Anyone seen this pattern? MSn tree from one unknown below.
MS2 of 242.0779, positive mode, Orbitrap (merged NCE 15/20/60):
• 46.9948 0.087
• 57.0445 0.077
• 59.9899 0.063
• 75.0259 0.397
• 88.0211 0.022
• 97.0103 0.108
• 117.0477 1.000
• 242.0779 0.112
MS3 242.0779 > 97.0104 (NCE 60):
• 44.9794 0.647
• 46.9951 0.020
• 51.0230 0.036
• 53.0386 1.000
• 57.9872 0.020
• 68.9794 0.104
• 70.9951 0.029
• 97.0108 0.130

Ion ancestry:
C10H16N3S2+ -(C5H11N3S)-> C5H5S+
Note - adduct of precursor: [M+H]+
Molecular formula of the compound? C10H15N3S2
Top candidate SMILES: CCSC1=NCN(Cc2cccs2)CN1
